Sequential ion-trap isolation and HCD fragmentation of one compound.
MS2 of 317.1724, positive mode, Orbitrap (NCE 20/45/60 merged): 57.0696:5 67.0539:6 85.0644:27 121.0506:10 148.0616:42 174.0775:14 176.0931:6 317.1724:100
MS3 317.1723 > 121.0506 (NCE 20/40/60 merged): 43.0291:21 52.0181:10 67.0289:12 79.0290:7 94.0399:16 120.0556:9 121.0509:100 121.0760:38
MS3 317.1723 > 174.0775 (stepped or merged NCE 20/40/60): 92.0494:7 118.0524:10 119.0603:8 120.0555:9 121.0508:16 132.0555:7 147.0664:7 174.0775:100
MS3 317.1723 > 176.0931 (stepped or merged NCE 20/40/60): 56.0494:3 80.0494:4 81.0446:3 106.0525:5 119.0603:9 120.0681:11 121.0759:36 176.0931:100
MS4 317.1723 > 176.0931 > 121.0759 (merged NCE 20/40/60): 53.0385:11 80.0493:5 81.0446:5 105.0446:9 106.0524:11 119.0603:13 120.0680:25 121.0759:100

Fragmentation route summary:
C15H21N6O2+ -(C10H16N2O2)-> C5H5N4+
C15H21N6O2+ -(C7H13NO2)-> C8H8N5+
C15H21N6O2+ -(C7H11NO2)-> C8H10N5+ -(CHN3)-> C7H9N2+
The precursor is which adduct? [M+H]+
What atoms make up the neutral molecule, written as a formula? C15H20N6O2
SMILES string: C(=O)(C1CCCCO1)N(C)C1CN(c2ccc3nncn3n2)C1
